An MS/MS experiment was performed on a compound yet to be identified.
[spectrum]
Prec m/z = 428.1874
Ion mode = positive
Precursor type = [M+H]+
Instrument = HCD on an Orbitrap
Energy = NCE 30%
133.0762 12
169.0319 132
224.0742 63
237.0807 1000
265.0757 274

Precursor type [M+H]+; M(neutral) = 428.1874 - 1.0073 = 427.1801 Da.
Neutral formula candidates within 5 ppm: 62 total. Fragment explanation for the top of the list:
C17H26FN7O3S -0.1 ppm, 100%
C19H29F4NO3S -0.7 ppm, 99%
C18H30N5O3PS -1.3 ppm, 100%
C19H30ClN5O2S -1.8 ppm, 100%
C20H25N7O2S +2.5 ppm, 100%
Coverage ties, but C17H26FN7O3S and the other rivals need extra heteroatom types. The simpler C20H25N7O2S is right (+2.5 ppm; RDBE 12).
Formulas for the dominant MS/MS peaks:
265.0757 C11H13N4O2S+, loss of C9H13N3
237.0807 C10H13N4OS+, loss of C10H13N3O
Putative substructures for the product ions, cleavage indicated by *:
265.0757 *C(=O)C1CCCN1c1nnc(N2CCCC2=O)s1
237.0807 *C1CCCN1c1nnc(N2CCCC2=O)s1
Annotation: O=C(C1CCCN1c1nnc(N2CCCC2=O)s1)N1CCN(c2ccccn2)CC1, C20H25N7O2S
